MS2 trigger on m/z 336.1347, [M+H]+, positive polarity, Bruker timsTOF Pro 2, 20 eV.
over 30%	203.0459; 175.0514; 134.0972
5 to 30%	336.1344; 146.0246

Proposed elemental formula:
C19H17N3O3
Substructures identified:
amide; benzene ring; pyrimidine
In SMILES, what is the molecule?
O=C(Cn1c(=O)[nH]c2ccccc2c1=O)N1CCc2ccccc2C1
